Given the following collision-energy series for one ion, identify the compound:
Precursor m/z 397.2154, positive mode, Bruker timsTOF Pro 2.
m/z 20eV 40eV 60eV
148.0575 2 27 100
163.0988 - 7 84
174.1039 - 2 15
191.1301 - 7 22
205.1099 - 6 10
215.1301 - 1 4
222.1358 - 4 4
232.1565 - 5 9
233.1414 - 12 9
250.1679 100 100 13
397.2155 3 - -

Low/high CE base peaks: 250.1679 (C12H20N5O+) / 148.0575 (C9H7FN+).
{"adduct": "[M+H]+", "formula": "C21H25FN6O", "smiles": "CNC(=O)c1nc(C)c(C)c(N2CCC(NCc3cc4c(F)cccc4[nH]3)C2)n1"}
